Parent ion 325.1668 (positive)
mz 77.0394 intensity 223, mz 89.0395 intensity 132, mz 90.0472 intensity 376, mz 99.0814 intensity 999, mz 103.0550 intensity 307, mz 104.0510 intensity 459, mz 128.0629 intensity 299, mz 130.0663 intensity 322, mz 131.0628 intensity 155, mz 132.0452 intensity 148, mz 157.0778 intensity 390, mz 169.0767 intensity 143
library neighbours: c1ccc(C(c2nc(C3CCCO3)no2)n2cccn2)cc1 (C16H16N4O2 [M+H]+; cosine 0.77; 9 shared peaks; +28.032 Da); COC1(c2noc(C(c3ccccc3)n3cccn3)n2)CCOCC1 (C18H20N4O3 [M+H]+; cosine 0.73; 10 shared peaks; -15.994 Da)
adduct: [M+H]+
neutral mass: 324.1586
formula: C18H20N4O2
fragments: 157.0778 C10H9N2+; 99.0814 C6H11O+; 90.0472 C7H6+
rdbe: 11
smiles: COC1(c2noc(C(c3ccccc3)n3cccn3)n2)CCCC1
instrument: Bruker timsTOF Pro 2
collision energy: 60 eV
